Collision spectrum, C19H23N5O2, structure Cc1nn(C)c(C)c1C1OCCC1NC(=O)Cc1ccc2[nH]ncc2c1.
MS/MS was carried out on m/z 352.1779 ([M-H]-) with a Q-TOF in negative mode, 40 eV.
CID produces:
103.055 63
130.054 161
131.061 999
132.059 50
157.040 30
159.053 39
176.082 46
352.176 291
